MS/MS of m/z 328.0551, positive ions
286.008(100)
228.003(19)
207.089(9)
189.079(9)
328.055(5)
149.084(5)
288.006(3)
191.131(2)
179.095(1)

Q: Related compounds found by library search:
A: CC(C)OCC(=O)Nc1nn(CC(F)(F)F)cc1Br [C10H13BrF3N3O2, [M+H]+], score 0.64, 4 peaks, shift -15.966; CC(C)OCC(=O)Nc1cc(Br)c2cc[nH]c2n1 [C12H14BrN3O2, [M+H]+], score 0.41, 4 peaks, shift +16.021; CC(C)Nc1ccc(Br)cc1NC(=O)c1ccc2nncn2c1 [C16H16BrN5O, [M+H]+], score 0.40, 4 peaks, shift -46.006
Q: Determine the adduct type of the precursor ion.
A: [M+H]+
Q: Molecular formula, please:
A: C14H18BrNO3
Q: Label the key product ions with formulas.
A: 286.008 C11H13BrNO3+, 228.003 C9H11BrNO+, 207.089 C11H13NO3+, 189.079 C11H11NO2+, 149.084 C9H11NO+
Q: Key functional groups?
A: amide, benzene ring, aryl bromide
Q: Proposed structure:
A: CC(C)OCC(=O)N1CC(C)Oc2cc(Br)ccc21
Q: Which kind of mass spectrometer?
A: Bruker timsTOF Pro 2
Q: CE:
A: 20 eV
Q: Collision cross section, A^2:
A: 168.8
